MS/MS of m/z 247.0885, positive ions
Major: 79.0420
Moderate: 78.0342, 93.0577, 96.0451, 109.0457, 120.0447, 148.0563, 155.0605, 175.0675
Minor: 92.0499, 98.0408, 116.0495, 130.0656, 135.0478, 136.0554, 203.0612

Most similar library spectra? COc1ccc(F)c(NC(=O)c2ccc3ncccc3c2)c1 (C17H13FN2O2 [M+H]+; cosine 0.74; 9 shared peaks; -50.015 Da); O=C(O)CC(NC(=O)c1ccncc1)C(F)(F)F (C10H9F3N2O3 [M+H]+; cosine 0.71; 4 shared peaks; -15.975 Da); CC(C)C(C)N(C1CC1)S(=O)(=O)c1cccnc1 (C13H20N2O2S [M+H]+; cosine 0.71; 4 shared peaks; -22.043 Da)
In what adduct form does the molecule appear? [M+H]+
Write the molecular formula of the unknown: C13H11FN2O2
Q: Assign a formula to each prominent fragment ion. 109.0457 C7H6F+, 93.0577 C6H7N+, 79.0420 C5H5N+
Substance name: N-(4-fluoro-3-methoxyphenyl)pyridine-4-carboxamide
Putative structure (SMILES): COc1cc(NC(=O)c2ccncc2)ccc1F
Which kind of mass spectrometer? Bruker timsTOF Pro 2
Energy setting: 60 eV
CCS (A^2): 160.5
